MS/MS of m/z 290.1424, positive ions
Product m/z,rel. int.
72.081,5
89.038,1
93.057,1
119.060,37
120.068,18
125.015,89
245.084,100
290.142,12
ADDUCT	[M+H]+
CANDIDATE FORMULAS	C16H20ClN3 (+1.9 ppm), C13H21ClFN3O (-2.1 ppm), C6H18ClF2N9 (+3.3 ppm), C14H16FN5O (+4.3 ppm); 11 CHNOPSFCl formulas within 5 ppm
FORMULA	C16H20ClN3
FRAGMENTS	245.084 C14H14ClN2+, 125.015 C7H6Cl+, 120.068 C7H8N2+, 119.060 C7H7N2+, 72.081 C4H10N+
DIAGNOSTIC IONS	125.015 = chlorobenzyl
RDBE	8
SMILES	N(CCN(C)C)(Cc1ccc(Cl)cc1)c1ccccn1
NAME	Chloropyramine
INSTRUMENT	Orbitrap ID-X
COLLISION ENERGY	stepped or merged NCE 15/20/30/60
